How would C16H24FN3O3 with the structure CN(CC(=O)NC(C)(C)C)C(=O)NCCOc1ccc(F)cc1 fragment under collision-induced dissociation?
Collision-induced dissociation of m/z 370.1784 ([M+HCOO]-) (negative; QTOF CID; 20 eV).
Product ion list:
(111.0260,100) C6H4FO-|(143.1189,36) C7H15N2O-|(324.1730,54) C16H23FN3O3-
CCS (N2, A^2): 189.3
